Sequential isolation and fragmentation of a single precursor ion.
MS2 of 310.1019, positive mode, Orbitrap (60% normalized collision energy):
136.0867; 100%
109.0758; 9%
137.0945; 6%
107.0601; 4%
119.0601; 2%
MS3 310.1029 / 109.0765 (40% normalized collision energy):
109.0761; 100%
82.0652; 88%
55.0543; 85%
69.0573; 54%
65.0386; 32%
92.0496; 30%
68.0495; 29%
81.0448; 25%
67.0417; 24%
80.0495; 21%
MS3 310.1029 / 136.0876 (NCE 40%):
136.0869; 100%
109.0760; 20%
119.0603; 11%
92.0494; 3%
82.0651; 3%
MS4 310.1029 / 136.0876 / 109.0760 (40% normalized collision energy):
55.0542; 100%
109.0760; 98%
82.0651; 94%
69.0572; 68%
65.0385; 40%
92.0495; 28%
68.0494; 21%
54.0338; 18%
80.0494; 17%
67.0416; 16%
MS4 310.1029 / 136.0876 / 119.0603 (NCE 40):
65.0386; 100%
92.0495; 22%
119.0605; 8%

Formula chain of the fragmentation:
C14H17FN3O2S+, minus C8H8FNO2S gives C6H9N2+
1. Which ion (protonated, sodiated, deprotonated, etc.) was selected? [M+H]+
2. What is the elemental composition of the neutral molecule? C14H16FN3O2S
3. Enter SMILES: n1c2c(c(NS(=O)(=O)c3ccc(C)cc3F)n1C)CCC2
